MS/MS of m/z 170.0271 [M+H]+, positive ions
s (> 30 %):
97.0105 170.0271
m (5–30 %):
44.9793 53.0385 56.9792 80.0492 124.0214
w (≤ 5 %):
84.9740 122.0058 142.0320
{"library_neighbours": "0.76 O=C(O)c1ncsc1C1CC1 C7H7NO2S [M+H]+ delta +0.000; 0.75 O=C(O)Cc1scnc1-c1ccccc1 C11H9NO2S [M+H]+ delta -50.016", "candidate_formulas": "C7H7NO2S (+0.4 ppm), C5HF2N5 (-1.1 ppm)", "formula": "C7H7NO2S", "fragments": "142.0320 C6H8NOS+, 124.0214 C6H6NS+", "neutral_losses": "CO (carbon monoxide) to 142.0320; CH2O2 (formic acid (or H2O + CO)) to 124.0214", "smiles": "O=C(O)c1csc(C2CC2)n1", "instrument": "Orbitrap ID-X, MSn scans merged into one pseudo-MS2", "collision_energy": "NCE 20/40/45/60 merged"}
